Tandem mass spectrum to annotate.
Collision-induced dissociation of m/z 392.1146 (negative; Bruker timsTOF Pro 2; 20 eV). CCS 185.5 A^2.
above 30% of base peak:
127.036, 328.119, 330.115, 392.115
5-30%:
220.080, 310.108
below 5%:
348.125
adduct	[M-H]-
formula	C20H21F2NO3S
smiles	O=C(O)c1sccc1CN1C2CCC1CC(O)(Cc1ccc(F)cc1F)C2
